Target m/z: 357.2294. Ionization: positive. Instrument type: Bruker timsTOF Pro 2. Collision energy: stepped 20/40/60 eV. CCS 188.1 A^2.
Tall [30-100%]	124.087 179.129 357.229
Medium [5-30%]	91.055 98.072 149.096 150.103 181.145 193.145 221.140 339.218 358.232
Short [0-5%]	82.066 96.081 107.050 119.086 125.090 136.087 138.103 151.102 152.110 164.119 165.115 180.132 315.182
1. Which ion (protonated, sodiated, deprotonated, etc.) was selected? [M+H]+
2. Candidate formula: C20H28N4O2
3. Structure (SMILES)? C1(c2n[nH]c(CC)n2)CCN(C(=O)COc2ccc(C(C)C)cc2)CC1
